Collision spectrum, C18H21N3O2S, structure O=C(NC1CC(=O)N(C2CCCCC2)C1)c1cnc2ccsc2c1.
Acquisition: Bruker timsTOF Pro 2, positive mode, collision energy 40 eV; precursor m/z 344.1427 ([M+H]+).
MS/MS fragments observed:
         m/z       height   annotation
--------------------------------------
    179.0282         0.53    C8H7N2OS+
    166.1231         0.67    C10H16NO+
    162.0015         0.40     C8H4NOS+
    136.0221         0.03      C7H6NS+
    134.0064         0.12      C7H4NS+
     84.0447         1.00      C4H6NO+
     83.0855         0.06       C6H11+
Ion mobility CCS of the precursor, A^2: 190.6
